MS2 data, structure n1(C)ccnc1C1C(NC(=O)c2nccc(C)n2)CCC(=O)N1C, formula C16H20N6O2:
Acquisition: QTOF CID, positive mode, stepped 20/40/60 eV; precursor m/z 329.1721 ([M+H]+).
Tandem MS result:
> 30 %: 192.1143,204.0780,329.1728
5–30 %: 83.0616,93.0458,133.0773,176.0833,187.0991,229.1094,247.1201,298.1310,311.1627
